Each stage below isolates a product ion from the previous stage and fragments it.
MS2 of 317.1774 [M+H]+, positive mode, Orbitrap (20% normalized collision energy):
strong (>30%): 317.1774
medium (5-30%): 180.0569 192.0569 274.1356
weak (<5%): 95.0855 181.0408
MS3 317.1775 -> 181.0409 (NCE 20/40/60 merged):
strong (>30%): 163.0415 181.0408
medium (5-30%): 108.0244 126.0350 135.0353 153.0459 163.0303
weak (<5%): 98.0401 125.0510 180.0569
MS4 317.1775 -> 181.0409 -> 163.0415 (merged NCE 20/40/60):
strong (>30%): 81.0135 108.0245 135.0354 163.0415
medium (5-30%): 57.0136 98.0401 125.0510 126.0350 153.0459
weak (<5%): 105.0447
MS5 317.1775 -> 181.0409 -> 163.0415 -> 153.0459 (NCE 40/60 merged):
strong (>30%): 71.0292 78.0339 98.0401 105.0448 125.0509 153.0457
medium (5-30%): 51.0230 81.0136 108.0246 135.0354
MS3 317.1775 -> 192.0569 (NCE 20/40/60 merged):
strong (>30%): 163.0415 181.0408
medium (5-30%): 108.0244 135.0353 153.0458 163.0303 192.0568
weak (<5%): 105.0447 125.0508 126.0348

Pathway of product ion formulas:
C17H22FN4O+ -(C6H17FN2)-> C11H5N2O+
C17H22FN4O+ -(C8H15N)-> C9H7FN3O+
Neutral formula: C17H21FN4O. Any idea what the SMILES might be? CN1CCC2(CCCN2C(=O)c2cc(F)cc3[nH]cnc23)CC1.
